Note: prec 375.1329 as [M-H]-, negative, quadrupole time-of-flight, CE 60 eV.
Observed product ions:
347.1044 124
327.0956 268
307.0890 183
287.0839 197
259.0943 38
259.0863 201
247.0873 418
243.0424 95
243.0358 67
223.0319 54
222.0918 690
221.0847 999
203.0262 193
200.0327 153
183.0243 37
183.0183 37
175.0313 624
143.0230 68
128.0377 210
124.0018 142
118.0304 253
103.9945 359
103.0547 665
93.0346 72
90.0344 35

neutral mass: 376.1399
formula: C20H19F3N2O2
rdbe: 11
groups: amide; benzene ring; trifluoromethyl
smiles: c1cc(NC(=O)c2ccc(C3CCC3)cc2)ccc1C(=O)NCC(F)(F)F
